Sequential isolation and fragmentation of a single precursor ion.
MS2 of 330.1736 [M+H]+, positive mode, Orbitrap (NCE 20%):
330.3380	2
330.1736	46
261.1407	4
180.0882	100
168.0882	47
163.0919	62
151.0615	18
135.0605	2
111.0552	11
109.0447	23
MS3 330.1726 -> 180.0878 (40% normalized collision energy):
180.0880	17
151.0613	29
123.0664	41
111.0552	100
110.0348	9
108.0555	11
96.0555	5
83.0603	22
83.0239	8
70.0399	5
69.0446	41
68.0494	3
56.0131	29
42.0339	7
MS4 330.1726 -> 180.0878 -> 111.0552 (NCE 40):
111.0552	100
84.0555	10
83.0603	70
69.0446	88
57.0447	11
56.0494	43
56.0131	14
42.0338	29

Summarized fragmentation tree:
C17H21FN5O+ -(C10H11F)-> C7H10N5O+ -(C2H3N3)-> C5H7N2O+
{"formula": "C17H20FN5O", "smiles": "O=C(NCC1(Cc2ccc(F)cc2)CC1)N1CCn2ncnc2C1"}
